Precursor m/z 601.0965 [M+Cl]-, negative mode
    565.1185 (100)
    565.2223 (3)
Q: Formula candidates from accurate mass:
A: C25H26O15 (-0.1 ppm), C23H29Cl2F5O6 (+1.7 ppm), C24H21F3N4O9 (+1.8 ppm), C30H20ClF5N4 (-4.5 ppm); 419 CHNOPSFCl formulas within 5 ppm
Q: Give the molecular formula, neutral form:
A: C25H26O15
Q: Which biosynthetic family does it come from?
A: Shikimates and Phenylpropanoids > Flavonoids > Flavonols
Q: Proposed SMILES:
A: O=c1c(OC2OC(CO)C(O)C2OC2OCC(O)C(O)C2O)c(-c2ccc(O)c(O)c2)oc2cc(O)cc(O)c12
Q: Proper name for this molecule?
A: Quercetin 3-xylosyl-(1->2)-alpha-L-arabinofuranoside
Q: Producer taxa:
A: Persoonia gunnii, Cenarrhenes nitida, Bellendena montana, Andromeda polifolia
Q: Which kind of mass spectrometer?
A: Orbitrap ID-X
Q: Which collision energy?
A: NCE 15
